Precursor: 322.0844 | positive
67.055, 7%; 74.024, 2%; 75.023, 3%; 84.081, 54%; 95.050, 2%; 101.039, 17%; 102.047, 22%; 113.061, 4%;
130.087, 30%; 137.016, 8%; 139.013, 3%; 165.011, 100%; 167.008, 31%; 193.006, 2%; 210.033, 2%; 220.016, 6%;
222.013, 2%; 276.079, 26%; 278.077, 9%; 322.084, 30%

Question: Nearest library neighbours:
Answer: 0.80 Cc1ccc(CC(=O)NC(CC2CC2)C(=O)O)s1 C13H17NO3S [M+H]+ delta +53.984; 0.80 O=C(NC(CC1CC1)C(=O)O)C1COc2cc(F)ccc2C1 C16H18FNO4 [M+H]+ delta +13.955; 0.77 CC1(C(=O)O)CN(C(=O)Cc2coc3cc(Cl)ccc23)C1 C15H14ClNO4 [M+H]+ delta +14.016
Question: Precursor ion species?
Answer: [M+H]+
Question: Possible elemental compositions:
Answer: C15H16FN3S2 (+0.5 ppm), C16H16ClNO4 (+1.1 ppm), C9H16ClN7O2S (-1.1 ppm), C16H17Cl2N3 (-8.8 ppm), C11H13F6NO3 (-8.8 ppm); 74 CHNOPSFCl formulas within 10 ppm
Question: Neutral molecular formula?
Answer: C16H16ClNO4
Question: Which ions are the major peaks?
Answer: 165.011 C9H6ClO+, 130.087 C6H12NO2+, 84.081 C5H10N+
Question: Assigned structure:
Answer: O=C(Cc1coc2cc(Cl)ccc12)NC(CC1CC1)C(=O)O
Question: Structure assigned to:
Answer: 2-[2-(6-chloro-1-benzofuran-3-yl)acetamido]-3-cyclopropylpropanoic acid
Question: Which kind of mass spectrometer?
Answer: Bruker timsTOF Pro 2
Question: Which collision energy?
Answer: stepped 20/40/60 eV
Question: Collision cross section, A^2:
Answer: 174.8
